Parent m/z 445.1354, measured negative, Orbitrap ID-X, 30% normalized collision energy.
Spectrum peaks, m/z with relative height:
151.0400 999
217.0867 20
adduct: [M-H]-
candidate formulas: C19H26O12 (+0.6 ppm), C17H22N10OS2 (+1.6 ppm), C15H27N8O2PS2 (-2.1 ppm); 137 CHNOPSFCl formulas within 5 ppm
formula: C19H26O12
class: Organooxygen compounds / Carbohydrates and carbohydrate conjugates
groups: ketone; phenol; alcohol; glycoside; benzene ring
smiles: CC(=O)c1ccc(OC2OCC(O)C(O)C2OC2(CO)OC(CO)C(O)C2O)c(O)c1
